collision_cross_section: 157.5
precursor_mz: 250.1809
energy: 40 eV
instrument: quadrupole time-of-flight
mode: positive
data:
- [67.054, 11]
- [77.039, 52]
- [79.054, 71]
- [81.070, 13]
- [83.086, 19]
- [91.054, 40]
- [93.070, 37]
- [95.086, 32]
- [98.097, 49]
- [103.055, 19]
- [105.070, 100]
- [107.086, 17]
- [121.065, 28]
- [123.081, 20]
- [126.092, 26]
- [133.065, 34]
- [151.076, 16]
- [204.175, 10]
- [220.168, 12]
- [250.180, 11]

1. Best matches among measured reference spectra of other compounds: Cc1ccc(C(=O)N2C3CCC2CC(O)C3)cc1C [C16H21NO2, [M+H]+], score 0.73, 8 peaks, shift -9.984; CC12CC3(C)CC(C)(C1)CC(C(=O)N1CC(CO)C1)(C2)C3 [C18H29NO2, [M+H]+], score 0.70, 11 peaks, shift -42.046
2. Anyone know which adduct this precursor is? [M+H-H2O]+
3. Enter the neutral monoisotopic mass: 267.1834
4. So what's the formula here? C15H25NO3
5. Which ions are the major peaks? 133.065 C9H9O+, 105.070 C8H9+, 98.097 C6H12N+, 95.086 C7H11+, 93.070 C7H9+, 91.054 C7H7+, 79.054 C6H7+, 77.039 C6H5+
6. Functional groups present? amide; alcohol
7. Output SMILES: O=C(N1CCCCCC1)C1(C2(O)CCOCC2)CC1
